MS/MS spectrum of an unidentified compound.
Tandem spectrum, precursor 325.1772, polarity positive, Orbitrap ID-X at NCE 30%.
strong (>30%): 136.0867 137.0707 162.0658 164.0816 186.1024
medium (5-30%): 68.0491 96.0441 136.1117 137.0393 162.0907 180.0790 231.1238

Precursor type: [M+H]+
Neutral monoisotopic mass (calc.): 324.1699
Elemental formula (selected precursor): C17H21N6O+
What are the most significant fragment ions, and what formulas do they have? 231.1238 C12H15N4O+; 162.0907 C10H12NO+; 162.0658 C8H8N3O+; 136.1117 C9H14N+; 96.0441 C5H6NO+; 68.0491 C4H6N+
State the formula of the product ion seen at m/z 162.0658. C8H8N3O+
The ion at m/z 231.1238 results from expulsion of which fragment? C5H6N2
Top-ranked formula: C17H20N6O
rdbe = 11
Which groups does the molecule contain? amide, pyrrolidine, pyrazole
Can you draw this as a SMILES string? n1cc(-n2nnc(C(=O)N3CC4C5C=CC(C5)C4C3)c2C)cn1C
